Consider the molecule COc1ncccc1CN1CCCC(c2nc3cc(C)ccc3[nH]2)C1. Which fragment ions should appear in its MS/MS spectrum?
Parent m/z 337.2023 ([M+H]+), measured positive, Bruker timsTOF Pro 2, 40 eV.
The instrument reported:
[92.0499]=1000(C6H6N+) [94.0655]=188(C6H8N+) [122.0604]=939(C7H8NO+) [159.0921]=89(C10H11N2+) [173.1078]=34(C11H13N2+) [187.1232]=35(C12H15N2+) [199.1233]=45(C13H15N2+) [214.1338]=35(C13H16N3+)
CCS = 181.6
